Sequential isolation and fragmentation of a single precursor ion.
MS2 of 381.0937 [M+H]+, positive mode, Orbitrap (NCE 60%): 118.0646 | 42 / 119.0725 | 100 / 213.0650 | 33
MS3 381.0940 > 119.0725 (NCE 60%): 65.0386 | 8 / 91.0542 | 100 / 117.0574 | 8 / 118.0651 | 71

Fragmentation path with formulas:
C17H21N2O4S2+ -(C9H12NO4S2)-> C8H9N+
{"formula": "C17H20N2O4S2", "smiles": "Cc1ccc(S(=O)(=O)N2CCc3ccccc32)c(C)c1NS(C)(=O)=O"}
